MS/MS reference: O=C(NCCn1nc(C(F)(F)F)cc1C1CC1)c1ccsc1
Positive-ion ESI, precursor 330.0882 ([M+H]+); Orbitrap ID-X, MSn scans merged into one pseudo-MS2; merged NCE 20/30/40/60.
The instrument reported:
- Strong, 30-100%: 110.9898 [C5H3OS+]	154.0320 [C7H8NOS+]
- Medium, 5-30%: 82.9949 [C4H3S+]	203.0790 [C9H10F3N2+]	330.0880 [C14H15F3N3OS+]
- Weak, 0-5%: 73.0105	267.0399 [C12H9F2N2OS+]	312.0777 [C14H13F3N3S+]
